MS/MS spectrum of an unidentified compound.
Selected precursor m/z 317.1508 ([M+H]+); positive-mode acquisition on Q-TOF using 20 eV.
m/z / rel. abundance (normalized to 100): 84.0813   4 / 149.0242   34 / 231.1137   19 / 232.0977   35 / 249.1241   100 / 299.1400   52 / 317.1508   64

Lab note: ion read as [M+H]+, so M = 317.1508 - 1.0073 = 316.1435 Da.
Formula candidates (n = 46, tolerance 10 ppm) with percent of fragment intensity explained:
C8H22FN6O4P +3.5 ppm, 100%
C17H20N2O4 +3.8 ppm, 100%
C11H21N6O3P +7.1 ppm, 79%
Tied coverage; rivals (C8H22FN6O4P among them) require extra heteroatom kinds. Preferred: C17H20N2O4, +3.8 ppm, RDBE 9.
Identify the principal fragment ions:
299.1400 C17H19N2O3+, loss of water (H2O)
249.1241 C13H17N2O3+, loss of C4H4O
232.0977 C13H14NO3+, loss of C4H7NO
231.1137 C13H15N2O2+, loss of C4H6O2
149.0242 C8H5O3+, loss of C9H16N2O
84.0813 C5H10N+, loss of C12H11NO4; tetrahydropyridinium (piperidine type)
Result: 3-(4-cyclopropaneamidopiperidine-1-carbonyl)benzoic acid | C17H20N2O4 | C1CC1C(=O)NC1CCN(C(=O)c2cccc(C(=O)O)c2)CC1
